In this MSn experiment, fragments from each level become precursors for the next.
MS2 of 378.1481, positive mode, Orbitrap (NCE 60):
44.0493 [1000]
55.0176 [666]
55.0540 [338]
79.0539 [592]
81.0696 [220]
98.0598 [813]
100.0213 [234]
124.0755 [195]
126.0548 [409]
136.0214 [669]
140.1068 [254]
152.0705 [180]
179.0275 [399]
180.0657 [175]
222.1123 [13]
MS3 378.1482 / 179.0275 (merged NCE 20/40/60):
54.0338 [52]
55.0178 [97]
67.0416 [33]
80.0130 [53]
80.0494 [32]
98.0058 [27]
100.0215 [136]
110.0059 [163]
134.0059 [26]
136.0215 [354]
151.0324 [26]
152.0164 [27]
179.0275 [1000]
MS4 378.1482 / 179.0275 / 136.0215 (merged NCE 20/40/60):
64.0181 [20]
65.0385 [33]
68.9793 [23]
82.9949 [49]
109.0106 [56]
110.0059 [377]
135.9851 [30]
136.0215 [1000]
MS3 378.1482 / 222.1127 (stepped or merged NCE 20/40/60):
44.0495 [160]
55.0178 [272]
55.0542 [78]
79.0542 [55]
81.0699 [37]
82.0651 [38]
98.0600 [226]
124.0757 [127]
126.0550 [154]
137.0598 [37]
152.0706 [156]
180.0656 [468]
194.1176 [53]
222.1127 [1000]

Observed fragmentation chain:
C18H24N3O4S+, minus C10H17NO3 gives C8H7N2OS+, minus CHNO gives C7H6NS+
Precursor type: [M+H]+. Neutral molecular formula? C18H23N3O4S. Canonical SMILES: COC1CCC2OCCN(C(=O)CCc3nc(-c4cccs4)no3)C2C1.
